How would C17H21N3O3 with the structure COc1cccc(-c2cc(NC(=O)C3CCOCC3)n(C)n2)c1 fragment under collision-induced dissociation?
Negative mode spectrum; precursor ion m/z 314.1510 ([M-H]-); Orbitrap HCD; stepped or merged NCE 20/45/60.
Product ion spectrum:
Mass;Height
118.0295;2
186.0669;13
187.0746;13
199.0384;5
202.0980;23
214.0618;34
299.1272;14
314.1511;100
